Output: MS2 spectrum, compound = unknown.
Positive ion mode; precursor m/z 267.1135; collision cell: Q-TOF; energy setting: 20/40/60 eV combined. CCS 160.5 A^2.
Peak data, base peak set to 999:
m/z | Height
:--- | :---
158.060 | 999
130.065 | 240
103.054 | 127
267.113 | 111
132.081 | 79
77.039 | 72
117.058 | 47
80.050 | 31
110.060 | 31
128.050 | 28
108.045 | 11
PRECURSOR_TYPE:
[M+H]+
Which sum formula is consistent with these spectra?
C16H14N2O2
Annotation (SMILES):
Cc1[nH]c2ccccc2c1C(=O)Nc1ccccc1O
